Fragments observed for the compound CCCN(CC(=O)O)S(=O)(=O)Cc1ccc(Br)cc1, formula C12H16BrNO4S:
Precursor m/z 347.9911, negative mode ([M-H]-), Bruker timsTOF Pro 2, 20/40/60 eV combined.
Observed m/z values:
[78.920,53] (Br-)
[79.958,11] (O3S-)
[116.072,99] (C5H10NO2-)
[133.028,2]
[168.966,34] (C7H6Br-)
[212.954,19]
[212.960,2]
[231.917,3]
[232.927,41] (C7H6BrO2S-)
[266.018,4]
[268.036,7]
[304.001,11] (C11H15BrNO2S-)
[347.991,100] (C12H15BrNO4S-)
